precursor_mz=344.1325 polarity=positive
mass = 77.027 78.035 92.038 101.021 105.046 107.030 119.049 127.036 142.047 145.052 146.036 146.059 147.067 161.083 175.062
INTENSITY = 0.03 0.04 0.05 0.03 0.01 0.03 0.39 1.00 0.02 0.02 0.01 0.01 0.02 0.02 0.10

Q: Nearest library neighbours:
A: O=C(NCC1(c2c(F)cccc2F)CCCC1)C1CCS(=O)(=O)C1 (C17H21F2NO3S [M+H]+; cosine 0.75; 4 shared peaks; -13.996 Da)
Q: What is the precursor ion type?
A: [M+H]+
Q: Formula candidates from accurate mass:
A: C17H15F2N5O (+2.2 ppm), C10H23FN5O3PS (+2.6 ppm), C15H25Cl2F2NO (-8.5 ppm), C10H20F2N5O4P (+9.1 ppm); 60 CHNOPSFCl formulas within 10 ppm
Q: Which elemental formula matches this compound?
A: C17H15F2N5O
Q: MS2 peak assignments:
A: 175.062 C8H7N4O+; 127.036 C7H5F2+
Q: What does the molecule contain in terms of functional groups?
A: amide, benzene ring, pyridine, aryl fluoride
Q: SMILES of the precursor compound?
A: C(C)N(Cc1c(F)cccc1F)C(=O)c1ccnc(-n2cncn2)c1
Q: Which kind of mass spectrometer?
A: Bruker timsTOF Pro 2
Q: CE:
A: 60 eV
Q: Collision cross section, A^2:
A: 185.4
